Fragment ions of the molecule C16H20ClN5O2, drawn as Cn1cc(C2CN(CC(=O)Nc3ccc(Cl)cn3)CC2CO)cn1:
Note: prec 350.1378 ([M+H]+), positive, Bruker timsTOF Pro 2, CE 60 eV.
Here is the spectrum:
- +++ (above 30% of base peak): 95.0605 [C5H7N2+] 141.0217 [C6H6ClN2+] 121.0762 [C7H9N2+]
- ++ (5-30%): 135.0920 [C8H11N2+] 133.0760 [C8H9N2+] 111.9951 [C5H3ClN+] 94.0650 [C6H8N+] 169.0162 [C7H6ClN2O+] 109.0762 [C6H9N2+] 80.0497 [C5H6N+] 151.0876 147.0917 [C9H11N2+] 129.0214 [C5H6ClN2+] 138.1033 [C7H12N3+] 123.0918 [C7H11N2+]
